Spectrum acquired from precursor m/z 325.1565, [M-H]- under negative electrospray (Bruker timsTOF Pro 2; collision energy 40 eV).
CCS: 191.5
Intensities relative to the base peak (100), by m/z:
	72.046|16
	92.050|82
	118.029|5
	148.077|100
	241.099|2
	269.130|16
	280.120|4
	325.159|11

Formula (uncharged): C19H22N2O3
Structure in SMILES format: c1c(NC(=O)CC)cccc1C(=O)Nc1cccc(COCC)c1
